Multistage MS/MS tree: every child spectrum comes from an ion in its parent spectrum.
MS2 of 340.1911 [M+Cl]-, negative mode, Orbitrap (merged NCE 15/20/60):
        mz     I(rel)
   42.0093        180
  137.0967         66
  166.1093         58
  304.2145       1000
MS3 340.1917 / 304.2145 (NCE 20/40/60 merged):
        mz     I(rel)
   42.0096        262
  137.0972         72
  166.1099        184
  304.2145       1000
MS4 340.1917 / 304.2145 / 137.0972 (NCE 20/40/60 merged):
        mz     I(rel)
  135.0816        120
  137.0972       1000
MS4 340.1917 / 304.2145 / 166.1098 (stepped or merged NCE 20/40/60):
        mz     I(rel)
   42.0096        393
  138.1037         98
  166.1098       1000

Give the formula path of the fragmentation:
C16H27ClN5O-, minus ClH gives C16H26N5O-, minus C7H13N5 gives C9H13O-
C16H27ClN5O-, minus ClH gives C16H26N5O-, minus C9H14O gives C7H12N5-
FORMULA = C16H27N5O
SMILES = CC1CCCCC1CC(=O)N1CCCC(Cc2nn[nH]n2)C1
